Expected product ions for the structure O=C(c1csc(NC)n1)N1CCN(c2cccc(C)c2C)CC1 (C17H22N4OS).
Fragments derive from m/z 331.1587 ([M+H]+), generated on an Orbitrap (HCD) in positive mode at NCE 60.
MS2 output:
strong (>30%): 159.0223
medium (5-30%): 42.0337 [C2H4N+] 83.9900 [C3H2NS+] 113.0166 [C4H5N2S+] 131.0273 140.0277 [C5H6N3S+] 141.0117 [C5H5N2OS+]
weak (<5%): 69.0444 71.9899 133.0885 [C9H11N+] 184.0541 [C7H10N3OS+] 210.0701 [C9H12N3OS+]
